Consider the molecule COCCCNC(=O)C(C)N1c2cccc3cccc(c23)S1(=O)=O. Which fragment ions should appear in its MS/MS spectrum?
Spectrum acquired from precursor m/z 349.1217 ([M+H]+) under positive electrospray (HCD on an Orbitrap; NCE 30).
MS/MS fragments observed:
Tall, 30-100%: [232.043 [C12H10NO2S+]]
Medium, 5-30%: [113.084 [C6H11NO+], 317.096 [C16H17N2O3S+]]
